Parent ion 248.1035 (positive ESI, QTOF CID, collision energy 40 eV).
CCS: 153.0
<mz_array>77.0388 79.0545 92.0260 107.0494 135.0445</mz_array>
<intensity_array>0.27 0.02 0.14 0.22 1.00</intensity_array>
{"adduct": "[M+H]+", "neutral_mass": "247.0957", "formula": "C12H13N3O3", "fragments": "135.0445 C8H7O2+; 107.0494 C7H7O+; 92.0260 C4H2N3+; 77.0388 C6H5+", "smiles": "CCc1nonc1NC(=O)c1ccc(OC)cc1", "name": "N-(4-ethyl-1,2,5-oxadiazol-3-yl)-4-methoxybenzamide"}
